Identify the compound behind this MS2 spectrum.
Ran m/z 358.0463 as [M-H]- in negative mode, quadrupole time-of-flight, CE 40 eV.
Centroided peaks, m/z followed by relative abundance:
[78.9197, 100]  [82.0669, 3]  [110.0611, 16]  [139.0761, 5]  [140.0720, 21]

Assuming [M-H]-, subtracting the adduct gives 358.0463 + 1.0073 = 359.0536 Da for the neutral.
The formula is C15H19BrFNO3 (+1.0 ppm, RDBE 6).
Observed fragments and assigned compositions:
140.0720 C7H10NO2-, loss of C8H8BrFO
139.0761 C8H11O2-, loss of C7H7BrFNO
110.0611 C6H8NO-, loss of C9H10BrFO2
82.0669 C5H8N-, loss of C10H10BrFO3
78.9197 Br-, loss of C15H18FNO3; bromide
Substructures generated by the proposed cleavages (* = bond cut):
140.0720 *C(=O)NC(*)C1CCOCC1
110.0611 *NC(*)C1CCOCC1
Top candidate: 2-bromo-4-fluoro-N-[3-hydroxy-1-(oxan-4-yl)propyl]benzamide, C15H19BrFNO3, SMILES C(O)CC(NC(=O)c1ccc(F)cc1Br)C1CCOCC1
